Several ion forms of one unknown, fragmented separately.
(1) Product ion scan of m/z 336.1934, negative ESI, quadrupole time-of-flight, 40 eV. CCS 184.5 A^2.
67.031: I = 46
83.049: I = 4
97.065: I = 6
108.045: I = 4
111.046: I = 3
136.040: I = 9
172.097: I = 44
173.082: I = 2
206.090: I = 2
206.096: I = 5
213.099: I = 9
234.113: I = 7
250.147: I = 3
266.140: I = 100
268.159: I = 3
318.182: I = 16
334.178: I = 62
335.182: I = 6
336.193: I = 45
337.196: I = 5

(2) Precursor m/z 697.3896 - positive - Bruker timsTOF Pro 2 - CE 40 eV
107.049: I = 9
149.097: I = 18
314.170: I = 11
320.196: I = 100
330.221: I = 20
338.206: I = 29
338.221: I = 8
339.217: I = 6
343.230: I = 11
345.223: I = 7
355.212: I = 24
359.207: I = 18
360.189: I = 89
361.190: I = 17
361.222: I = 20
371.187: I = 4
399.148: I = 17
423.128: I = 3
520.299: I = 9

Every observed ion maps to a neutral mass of 337.2007 from 336.1934 as [M-H]-, 337.2002 from 697.3896 as [2M+Na]+.
Formula: C17H27N3O4
Fragments: from the [M-H]- precursor, 318.182 C17H24N3O3-, 213.099 C10H15NO4-, 172.097 C8H14NO3-, 136.040 C7H6NO2-, 67.031 C3H3N2-
Name: rac-N-[(1R,2R)-2-hydroxy-4-[(1H-pyrazol-1-yl)methyl]cyclopentyl]-4-(methoxymethyl)oxane-4-carboxamide
Smiles: COCC1(C(=O)NC2CC(Cn3cccn3)CC2O)CCOCC1
